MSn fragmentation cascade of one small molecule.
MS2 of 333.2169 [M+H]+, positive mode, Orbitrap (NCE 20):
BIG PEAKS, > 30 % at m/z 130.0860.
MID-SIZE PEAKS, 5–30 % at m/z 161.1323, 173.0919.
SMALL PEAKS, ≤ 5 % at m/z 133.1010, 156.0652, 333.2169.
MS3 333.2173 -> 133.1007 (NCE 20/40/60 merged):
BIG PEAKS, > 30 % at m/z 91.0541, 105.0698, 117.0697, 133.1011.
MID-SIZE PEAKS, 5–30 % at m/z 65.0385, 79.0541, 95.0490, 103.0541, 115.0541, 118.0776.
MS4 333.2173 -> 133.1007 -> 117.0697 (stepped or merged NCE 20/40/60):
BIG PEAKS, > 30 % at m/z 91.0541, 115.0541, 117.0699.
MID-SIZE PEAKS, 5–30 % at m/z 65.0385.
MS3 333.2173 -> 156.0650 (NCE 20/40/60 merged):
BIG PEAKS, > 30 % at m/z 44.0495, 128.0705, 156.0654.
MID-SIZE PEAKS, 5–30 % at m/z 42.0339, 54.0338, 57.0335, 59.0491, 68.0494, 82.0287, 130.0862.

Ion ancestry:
C19H29N2O3+ -(C9H16N2O3)-> C10H13+ -(CH4)-> C9H9+
C19H29N2O3+ -(C12H19N)-> C7H10NO3+
1. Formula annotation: C19H28N2O3
2. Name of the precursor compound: N-{1-[4-(propan-2-yl)phenyl]propyl}-3,9-dioxa-7-azabicyclo[3.3.1]nonane-7-carboxamide
3. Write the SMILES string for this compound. CCC(NC(=O)N1CC2COCC(C1)O2)c1ccc(C(C)C)cc1
